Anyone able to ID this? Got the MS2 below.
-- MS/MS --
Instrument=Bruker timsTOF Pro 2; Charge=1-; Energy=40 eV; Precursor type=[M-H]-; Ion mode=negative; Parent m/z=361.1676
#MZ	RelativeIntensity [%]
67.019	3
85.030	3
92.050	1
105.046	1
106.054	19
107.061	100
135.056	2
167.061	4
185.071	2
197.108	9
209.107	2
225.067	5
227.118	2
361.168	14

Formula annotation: C21H22N4O2. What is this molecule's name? (2S,3S)-2-(1-benzyl-1H-pyrazol-4-yl)-N-(2-methylpyridin-4-yl)oxolane-3-carboxamide. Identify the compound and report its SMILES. Cc1cc(NC(=O)C2CCOC2c2cnn(Cc3ccccc3)c2)ccn1.
